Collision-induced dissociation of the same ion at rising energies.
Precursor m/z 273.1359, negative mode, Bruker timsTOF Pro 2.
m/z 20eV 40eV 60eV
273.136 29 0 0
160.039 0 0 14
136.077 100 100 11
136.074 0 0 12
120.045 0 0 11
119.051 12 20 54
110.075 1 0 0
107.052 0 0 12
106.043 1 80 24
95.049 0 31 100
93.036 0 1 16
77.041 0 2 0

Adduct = [M-H]-
Fragments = 136.077 C8H10NO-, 119.051 C8H7O-, 107.052 C7H7O-, 93.036 C6H5O-
Formula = C14H18N4O2
Smiles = C(=O)(NCCc1ccc(O)cc1)Nc1cc(C)n(C)n1
